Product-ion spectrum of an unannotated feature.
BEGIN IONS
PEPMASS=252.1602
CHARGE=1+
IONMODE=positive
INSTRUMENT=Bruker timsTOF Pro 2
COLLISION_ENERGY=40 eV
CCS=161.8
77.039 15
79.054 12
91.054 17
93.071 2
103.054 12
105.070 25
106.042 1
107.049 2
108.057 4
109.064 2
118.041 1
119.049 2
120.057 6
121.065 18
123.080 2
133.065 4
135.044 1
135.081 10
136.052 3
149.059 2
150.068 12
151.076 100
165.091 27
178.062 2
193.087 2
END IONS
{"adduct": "[M+H]+", "formula": "C14H21NO3", "smiles": "COc1cc(CCC(=O)NC(C)C)cc(OC)c1"}
